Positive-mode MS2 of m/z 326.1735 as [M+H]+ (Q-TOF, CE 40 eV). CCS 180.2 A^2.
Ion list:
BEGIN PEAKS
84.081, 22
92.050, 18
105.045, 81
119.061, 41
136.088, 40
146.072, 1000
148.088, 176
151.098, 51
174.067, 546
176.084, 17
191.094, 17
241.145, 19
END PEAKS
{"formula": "C16H19N7O", "rdbe": "11", "groups": "amide, pyridine, piperidine, pyrazole", "smiles": "Cc1cc(C(=O)N2CCCCC2c2nc[nH]n2)c2cnn(C)c2n1"}
